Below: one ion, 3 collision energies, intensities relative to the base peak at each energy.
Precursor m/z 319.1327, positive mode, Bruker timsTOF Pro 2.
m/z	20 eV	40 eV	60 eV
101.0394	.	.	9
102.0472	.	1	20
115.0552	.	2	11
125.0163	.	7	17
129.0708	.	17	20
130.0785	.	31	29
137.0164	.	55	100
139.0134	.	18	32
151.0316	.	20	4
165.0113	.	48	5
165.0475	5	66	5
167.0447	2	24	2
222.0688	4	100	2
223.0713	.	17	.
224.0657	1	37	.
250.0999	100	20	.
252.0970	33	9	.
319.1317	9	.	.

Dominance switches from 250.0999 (C14H17ClNO+) to 137.0164 (C8H6Cl+) across the collision energy range.
1. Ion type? [M+H]+
2. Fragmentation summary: 250.0999 C14H17ClNO+, 222.0688 C12H13ClNO+, 165.0475 C10H10Cl+, 165.0113 C9H6ClO+, 151.0316 C9H8Cl+, 137.0164 C8H6Cl+, 130.0785 C10H10+, 129.0708 C10H9+
3. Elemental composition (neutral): C16H19ClN4O
4. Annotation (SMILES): O=C(NCCCn1cncn1)C1(c2cccc(Cl)c2)CCC1
